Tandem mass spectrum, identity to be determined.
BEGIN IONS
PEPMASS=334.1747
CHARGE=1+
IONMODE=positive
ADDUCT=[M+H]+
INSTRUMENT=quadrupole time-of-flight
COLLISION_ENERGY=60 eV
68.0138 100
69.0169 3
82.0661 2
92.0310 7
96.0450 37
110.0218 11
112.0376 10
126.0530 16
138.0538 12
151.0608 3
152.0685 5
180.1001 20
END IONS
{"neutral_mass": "333.1664", "precursor_ion": "C15H23F3N3O2+", "formula": "C15H22F3N3O2", "smiles": "CCc1noc(C)c1C(=O)NCC1CCN(CC(F)(F)F)CC1"}
